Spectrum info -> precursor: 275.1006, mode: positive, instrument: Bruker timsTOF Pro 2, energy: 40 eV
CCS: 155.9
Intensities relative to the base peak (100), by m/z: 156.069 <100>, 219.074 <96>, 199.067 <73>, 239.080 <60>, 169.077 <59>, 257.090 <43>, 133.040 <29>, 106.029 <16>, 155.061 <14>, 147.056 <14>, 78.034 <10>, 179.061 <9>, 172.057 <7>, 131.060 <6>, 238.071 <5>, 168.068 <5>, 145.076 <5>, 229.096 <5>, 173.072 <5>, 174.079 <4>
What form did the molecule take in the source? [M+H]+
Determine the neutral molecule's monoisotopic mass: 274.0929
Precursor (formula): C12H14F3N2O2+
Peak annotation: 219.074 C9H10F3N2O+; 199.067 C12H8FN2+; 156.069 C10H8N2+
Which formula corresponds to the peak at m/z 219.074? C9H10F3N2O+
Deduce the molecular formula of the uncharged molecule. C12H13F3N2O2
Groups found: carboxylic acid, aniline nitrogen, pyridine, pyrrolidine, trifluoromethyl
Enter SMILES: O=C(O)c1cccnc1N1CCC(CC(F)(F)F)C1
